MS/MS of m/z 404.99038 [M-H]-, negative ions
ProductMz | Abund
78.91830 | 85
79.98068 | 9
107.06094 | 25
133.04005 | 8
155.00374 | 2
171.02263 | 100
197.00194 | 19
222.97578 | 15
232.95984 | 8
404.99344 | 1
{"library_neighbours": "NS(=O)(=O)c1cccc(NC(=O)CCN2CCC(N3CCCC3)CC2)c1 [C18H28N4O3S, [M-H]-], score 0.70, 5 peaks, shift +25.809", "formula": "C17H15BrN2O3S", "fragments": "197.00194 C7H5N2O3S-; 171.02263 C6H7N2O2S-; 78.91830 Br-", "diagnostic_ions": "78.91830 = bromide", "smiles": "NS(=O)(=O)c1cccc(NC(=O)C2C3Cc4c(Br)cccc4C32)c1", "instrument": "Orbitrap ID-X", "collision_energy": "NCE 45%"}
